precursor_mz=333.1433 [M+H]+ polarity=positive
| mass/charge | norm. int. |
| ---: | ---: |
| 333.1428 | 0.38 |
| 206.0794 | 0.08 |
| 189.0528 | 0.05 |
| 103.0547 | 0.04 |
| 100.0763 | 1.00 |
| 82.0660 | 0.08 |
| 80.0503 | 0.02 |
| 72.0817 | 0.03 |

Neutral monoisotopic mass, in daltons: 332.1348
Formula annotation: C15H19F3N2O3
Proposed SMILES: CC1OCCNC1C(=O)NCCc1ccccc1OC(F)(F)F
Which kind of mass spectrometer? Bruker timsTOF Pro 2
Energy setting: stepped 20/40/60 eV
